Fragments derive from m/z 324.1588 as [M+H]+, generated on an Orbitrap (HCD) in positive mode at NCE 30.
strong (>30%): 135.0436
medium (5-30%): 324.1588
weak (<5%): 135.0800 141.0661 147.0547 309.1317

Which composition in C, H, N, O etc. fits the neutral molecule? C20H21NO3. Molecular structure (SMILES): COc1ccc(CNC(=O)c2oc3c(C)c(C)ccc3c2C)cc1.
